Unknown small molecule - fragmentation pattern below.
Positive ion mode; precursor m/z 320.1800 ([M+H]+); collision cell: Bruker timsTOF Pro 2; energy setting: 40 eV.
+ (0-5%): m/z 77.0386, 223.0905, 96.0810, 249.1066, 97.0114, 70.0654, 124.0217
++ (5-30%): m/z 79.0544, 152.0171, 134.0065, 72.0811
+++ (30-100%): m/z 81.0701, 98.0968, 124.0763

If [M+H]+ is correct, the neutral compound is 320.1800 - 1.0073 = 319.1727 Da.
Q: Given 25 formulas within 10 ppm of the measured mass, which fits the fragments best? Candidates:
C17H25N3OS +2.8 ppm, 100%
C13H25N3O6 -5.1 ppm, 99%
C14H23F2N3O3 +6.2 ppm, 100%
Both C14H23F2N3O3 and C17H25N3OS rationalize the MS/MS pattern to the same extent, and the correct formula is C17H25N3OS (+2.8 ppm, RDBE 7).
The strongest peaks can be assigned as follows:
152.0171 C7H6NOS+, loss of C10H20N2
134.0065 C7H4NS+, loss of C10H22N2O
124.0763 C7H10NO+, loss of C10H16N2S
98.0968 C6H12N+, loss of C11H14N2OS
81.0701 C6H9+, loss of C11H17N3OS
79.0544 C6H7+, loss of C11H19N3OS
72.0811 C4H10N+, loss of C13H16N2OS
Substructures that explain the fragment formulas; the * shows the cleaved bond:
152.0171 *C(=O)NCC(*)c1ccsc1
124.0763 *C(=O)N1CCCC12CC2
98.0968 *N1CCCC12CC2
81.0701 *CCCC1(*)CC1
Best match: O=C(NCC(c1ccsc1)N1CCCC1)N1CCCC12CC2 [C17H25N3OS]
Spatial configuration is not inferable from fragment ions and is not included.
